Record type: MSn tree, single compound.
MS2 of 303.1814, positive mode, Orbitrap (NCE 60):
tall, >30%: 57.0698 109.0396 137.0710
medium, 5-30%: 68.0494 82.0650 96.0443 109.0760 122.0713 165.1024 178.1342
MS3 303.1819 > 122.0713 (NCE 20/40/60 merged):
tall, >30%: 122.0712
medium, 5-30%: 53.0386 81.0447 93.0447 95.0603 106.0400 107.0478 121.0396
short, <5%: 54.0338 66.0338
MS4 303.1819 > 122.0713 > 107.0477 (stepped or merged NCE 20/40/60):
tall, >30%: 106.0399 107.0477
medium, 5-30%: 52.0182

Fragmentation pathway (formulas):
C16H23N4O2+ -(C10H15NO2)-> C6H8N3+ -(CH3)-> C5H5N3+
Question: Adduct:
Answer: [M+H]+
Question: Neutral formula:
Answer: C16H22N4O2
Question: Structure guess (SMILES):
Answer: COc1ccc(N(C)C(=O)c2cc(C(C)(C)C)nn2C)cn1
